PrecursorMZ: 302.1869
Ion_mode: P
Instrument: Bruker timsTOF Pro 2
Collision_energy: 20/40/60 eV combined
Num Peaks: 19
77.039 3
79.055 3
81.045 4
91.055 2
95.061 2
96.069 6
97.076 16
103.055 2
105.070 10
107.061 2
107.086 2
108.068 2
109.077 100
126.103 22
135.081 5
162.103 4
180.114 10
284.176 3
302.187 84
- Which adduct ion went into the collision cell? [M+H]+
- Composition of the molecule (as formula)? C17H23N3O2
- Groups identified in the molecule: amide; benzene ring; imidazole
- What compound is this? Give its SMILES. Cc1ccc(OCCC(=O)NCCc2nccn2C)cc1C
